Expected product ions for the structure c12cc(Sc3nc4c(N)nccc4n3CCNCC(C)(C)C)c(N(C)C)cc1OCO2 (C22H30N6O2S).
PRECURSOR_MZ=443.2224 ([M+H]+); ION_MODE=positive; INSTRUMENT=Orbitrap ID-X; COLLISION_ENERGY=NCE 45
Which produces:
m/z,I(rel)
114.1278,0.07
164.0708,0.18
165.0786,1.00
193.0545,0.02
330.1021,0.08
